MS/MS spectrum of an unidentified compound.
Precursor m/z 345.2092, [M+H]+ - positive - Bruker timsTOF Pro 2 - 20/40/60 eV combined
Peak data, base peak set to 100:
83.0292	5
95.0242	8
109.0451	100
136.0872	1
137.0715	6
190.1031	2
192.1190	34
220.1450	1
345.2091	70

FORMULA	C19H25FN4O
SMILES	Fc1ccccc1CN1CCC(NC(=O)c2ccn(C(C)C)n2)CC1
NAME	N-{1-[(2-fluorophenyl)methyl]piperidin-4-yl}-1-(propan-2-yl)-1H-pyrazole-3-carboxamide
